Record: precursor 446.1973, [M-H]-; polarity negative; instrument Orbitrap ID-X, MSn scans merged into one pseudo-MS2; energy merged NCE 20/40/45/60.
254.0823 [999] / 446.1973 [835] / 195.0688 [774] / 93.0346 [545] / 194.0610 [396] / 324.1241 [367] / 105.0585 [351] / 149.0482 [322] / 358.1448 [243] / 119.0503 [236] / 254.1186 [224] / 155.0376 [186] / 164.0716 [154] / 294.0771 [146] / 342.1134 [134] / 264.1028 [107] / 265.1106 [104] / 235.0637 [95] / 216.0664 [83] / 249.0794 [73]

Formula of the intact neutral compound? C27H29NO5. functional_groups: ester, ketone, methoxy, benzene ring. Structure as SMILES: CCOc1ccc(C2C(C(=O)OC)=C(C)NC3=C2C(=O)CC(c2ccc(OC)cc2)C3)cc1.
